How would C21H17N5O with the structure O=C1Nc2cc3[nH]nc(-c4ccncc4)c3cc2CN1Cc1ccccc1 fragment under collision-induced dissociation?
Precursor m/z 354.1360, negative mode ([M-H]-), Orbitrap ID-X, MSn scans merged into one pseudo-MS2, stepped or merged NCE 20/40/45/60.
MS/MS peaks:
{"masses": [194.072,206.059,219.067,220.075,221.083,234.078,262.072,354.134], "heights": [60,4,2,8,99,3,13,100], "ion": ["C12H8N3-","C12H6N4-","C13H7N4-","C13H8N4-","C13H9N4-","C13H8N5-","C14H8N5O-",""]}
